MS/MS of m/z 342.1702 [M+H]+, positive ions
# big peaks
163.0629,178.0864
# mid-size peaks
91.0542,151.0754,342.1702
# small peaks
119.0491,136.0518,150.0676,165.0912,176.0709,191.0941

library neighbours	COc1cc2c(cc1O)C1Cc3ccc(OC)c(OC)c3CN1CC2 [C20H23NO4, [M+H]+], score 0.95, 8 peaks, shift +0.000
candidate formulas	C11H25FN5O4P (+0.3 ppm), C20H23NO4 (+0.6 ppm), C14H24N5O3P (+3.7 ppm), C15H32ClNOS2 (+4.5 ppm); 19 CHNOPSFCl formulas within 5 ppm
formula	C20H23NO4
precursor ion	C20H24NO4+
class	Protoberberine alkaloids and derivatives
smiles	COc1cc2c(cc1O)CCN1Cc3c(ccc(OC)c3OC)CC21
name	(+)-Corypalmine
reported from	Annona leptopetala, Guatteria friesiana, among others
instrument	Orbitrap ID-X
collision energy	merged NCE 20/45/60
